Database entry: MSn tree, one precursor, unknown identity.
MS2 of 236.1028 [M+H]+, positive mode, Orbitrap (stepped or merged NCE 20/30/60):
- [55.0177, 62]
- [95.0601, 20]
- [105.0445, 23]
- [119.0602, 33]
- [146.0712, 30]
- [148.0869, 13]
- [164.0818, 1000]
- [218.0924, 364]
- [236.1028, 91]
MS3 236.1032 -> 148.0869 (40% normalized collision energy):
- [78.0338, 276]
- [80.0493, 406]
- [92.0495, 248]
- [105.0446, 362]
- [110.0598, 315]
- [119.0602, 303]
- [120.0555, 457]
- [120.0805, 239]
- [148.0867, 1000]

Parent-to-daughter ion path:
C11H14N3O3+ -(C3H4O3)-> C8H10N3+
FORMULA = C11H13N3O3
SMILES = Cc1cc(=O)n(CCC(=O)O)c2nn(C)cc12
